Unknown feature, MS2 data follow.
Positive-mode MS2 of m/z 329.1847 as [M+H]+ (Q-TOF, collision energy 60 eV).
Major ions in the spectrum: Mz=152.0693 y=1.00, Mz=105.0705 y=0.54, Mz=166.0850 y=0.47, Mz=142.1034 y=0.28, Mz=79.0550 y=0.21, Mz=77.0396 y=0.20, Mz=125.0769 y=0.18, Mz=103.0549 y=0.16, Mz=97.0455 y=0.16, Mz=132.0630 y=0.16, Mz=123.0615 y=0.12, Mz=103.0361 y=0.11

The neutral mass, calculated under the [M+H]+ assumption, is 329.1847 - 1.0073 = 328.1774 Da.
Of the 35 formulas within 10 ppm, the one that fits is C17H23F3N2O (+3.6 ppm, RDBE 6).
Interpreting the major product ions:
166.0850 C7H11F3N+, loss of C10H13NO
152.0693 C6H9F3N+, loss of C11H15NO
142.1034 C8H13FN+, loss of C9H11F2NO
132.0630 C6H8F2N+, loss of C11H16FNO
103.0361 C5H5F2+, loss of C12H19FN2O
Conclusion: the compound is CC1(C)CN(C(=O)NCCc2ccccc2)CCC1C(F)(F)F, formula C17H23F3N2O.
